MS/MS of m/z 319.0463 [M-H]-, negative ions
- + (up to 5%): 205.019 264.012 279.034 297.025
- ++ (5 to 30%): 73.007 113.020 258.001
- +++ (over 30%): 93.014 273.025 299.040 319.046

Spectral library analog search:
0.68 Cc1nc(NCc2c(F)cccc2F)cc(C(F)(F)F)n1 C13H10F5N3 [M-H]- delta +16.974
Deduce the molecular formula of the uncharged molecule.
C14H10F2N4OS
Annotated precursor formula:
C14H9F2N4OS-
Substructure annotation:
amide; benzene ring; thiophene; aryl fluoride
In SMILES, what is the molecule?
Cn1nc(-c2cccs2)nc1NC(=O)c1ccc(F)cc1F
MS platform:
Bruker timsTOF Pro 2
Energy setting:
20/40/60 eV combined
Collision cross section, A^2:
183.8
